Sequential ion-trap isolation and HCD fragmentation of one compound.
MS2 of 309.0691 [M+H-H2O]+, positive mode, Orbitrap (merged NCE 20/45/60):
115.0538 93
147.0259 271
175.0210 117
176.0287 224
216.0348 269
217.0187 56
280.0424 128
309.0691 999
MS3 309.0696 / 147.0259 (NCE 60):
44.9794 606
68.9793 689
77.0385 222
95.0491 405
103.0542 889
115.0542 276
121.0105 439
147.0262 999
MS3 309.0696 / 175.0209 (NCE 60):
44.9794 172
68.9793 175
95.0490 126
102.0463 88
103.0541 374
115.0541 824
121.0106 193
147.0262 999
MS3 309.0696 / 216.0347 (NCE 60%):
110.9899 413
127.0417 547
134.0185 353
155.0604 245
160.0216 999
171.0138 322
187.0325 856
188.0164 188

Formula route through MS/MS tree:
C17H13N2O2S+, minus C8H6N2O2 gives C9H7S+
C17H13N2O2S+, minus C7H6N2O gives C10H7OS+
formula	C17H14N2O3S
smiles	OC(CNc1nc2ccccc2o1)c1ccc(-c2ccco2)s1
